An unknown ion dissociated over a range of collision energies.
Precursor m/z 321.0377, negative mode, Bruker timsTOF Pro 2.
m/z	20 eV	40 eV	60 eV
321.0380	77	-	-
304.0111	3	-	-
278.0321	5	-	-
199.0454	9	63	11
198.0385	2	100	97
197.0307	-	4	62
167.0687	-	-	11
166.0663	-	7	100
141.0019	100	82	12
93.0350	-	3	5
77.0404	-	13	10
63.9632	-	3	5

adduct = [M-H]-
fragments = 141.0019 C6H5O2S-, 77.0404 C6H5-
formula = C14H14N2O3S2
smiles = N(c1ccccc1SCC(N)=O)S(=O)(=O)c1ccccc1
